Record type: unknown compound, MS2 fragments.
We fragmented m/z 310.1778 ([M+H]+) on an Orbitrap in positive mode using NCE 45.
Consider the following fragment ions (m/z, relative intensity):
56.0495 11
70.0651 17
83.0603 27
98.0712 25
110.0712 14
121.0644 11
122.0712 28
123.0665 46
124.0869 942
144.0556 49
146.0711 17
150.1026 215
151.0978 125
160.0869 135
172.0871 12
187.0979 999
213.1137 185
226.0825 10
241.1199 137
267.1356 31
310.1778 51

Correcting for [M+H]+, the parent compound comes out at 310.1778 - 1.0073 = 309.1705 Da.
Formula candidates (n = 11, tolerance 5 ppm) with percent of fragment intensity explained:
C16H19N7 +1.1 ppm, 99%
C13H20FN7O -2.6 ppm, 88%
C15H24ClN5 -4.9 ppm, 53%
Fragments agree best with C16H19N7, which has 11 rings plus double bonds and a +1.1 ppm error.
Going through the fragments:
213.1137 C12H13N4+, loss of C4H7N3
187.0979 C10H11N4+, loss of C6H9N3
151.0978 C7H11N4+, loss of C9H9N3
150.1026 C8H12N3+, loss of C8H8N4
124.0869 C6H10N3+, loss of C10H10N4
Identified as Cn1ccnc1N1CCN(c2nc(C)nc3cnccc23)CC1 (molecular formula C16H19N7).
